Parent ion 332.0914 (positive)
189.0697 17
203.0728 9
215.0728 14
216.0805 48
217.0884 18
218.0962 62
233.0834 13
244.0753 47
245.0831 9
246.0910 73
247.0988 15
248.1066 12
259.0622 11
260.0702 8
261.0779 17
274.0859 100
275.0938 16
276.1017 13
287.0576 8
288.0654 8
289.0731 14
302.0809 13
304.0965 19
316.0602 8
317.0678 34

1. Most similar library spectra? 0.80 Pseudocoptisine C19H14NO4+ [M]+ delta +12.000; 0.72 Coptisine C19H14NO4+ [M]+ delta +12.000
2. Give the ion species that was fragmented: [M]+
3. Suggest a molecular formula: C20H14NO4+
4. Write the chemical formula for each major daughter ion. 317.0678 C19H11NO4+; 304.0965 C19H14NO3+; 274.0859 C18H12NO2+; 246.0910 C17H12NO+; 244.0753 C17H10NO+
5. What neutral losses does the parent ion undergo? CH3 (a methyl radical) to 317.0678, CO (carbon monoxide) to 304.0965
6. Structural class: Alkaloids and derivatives > Benzophenanthridine alkaloids > Quaternary benzophenanthridine alkaloids
7. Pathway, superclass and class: Alkaloids > Tyrosine alkaloids
8. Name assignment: Sanguinarine
9. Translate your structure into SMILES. C[n+]1cc2c3c(ccc2c2ccc4cc5c(cc4c21)OCO5)OCO3
10. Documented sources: Chelidonium majus, Sanguinaria canadensis, Papaver somniferum, among others
11. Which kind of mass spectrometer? Orbitrap ID-X
12. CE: NCE 60
